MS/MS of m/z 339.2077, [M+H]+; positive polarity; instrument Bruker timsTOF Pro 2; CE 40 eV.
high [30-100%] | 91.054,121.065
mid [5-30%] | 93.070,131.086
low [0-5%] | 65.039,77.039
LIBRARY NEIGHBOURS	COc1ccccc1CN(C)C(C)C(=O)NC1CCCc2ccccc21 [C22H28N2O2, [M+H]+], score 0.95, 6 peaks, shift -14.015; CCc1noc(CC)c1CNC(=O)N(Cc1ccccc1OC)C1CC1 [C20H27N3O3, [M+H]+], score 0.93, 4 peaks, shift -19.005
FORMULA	C21H26N2O2
FRAGMENTS	131.086 C10H11+, 121.065 C8H9O+, 93.070 C7H9+, 91.054 C7H7+
SMILES	C1CCC(NC(=O)CN(C)Cc2ccccc2OC)c2ccccc21
